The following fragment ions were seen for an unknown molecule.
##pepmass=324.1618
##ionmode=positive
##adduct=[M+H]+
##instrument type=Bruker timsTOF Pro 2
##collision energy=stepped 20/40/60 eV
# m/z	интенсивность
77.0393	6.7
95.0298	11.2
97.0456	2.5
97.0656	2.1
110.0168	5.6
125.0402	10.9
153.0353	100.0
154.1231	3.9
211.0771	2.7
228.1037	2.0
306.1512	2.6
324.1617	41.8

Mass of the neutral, [M+H]+ basis: 324.1618 - 1.0073 = 323.1545 Da
10 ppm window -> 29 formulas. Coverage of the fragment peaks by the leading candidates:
C11H26N5O2PS +0.1 ppm, 84%
C17H22FNO4 +3.8 ppm, 100%
C17H23ClFN3 -6.0 ppm, 85%
C20H21NO3 +7.4 ppm, 91%
C8H21F4N7S +9.3 ppm, 76%
Result: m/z 95.0298 explained (C6H4F+, C17H22FNO4); not explained (C20H21NO3).
best_formula=C17H22FNO4 ppm_error=+3.8 rdbe=7
Candidate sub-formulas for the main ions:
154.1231 C9H16NO+, loss of C8H7FO3
153.0353 C8H6FO2+, loss of C9H17NO2
125.0402 C7H6FO+, loss of C10H17NO3
110.0168 C6H3FO+, loss of C11H20NO3
95.0298 C6H4F+, loss of C11H19NO4
Fragment-to-structure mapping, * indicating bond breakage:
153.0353 *C(=O)c1ccc(OC)c(F)c1
125.0402 *c1ccc(OC)c(F)c1
110.0168 *Oc1ccc(*)cc1F
95.0298 *c1ccc(*)c(F)c1
Best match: COc1ccc(C(=O)N2CC(C)OC3(CCOCC3)C2)cc1F [C17H22FNO4]
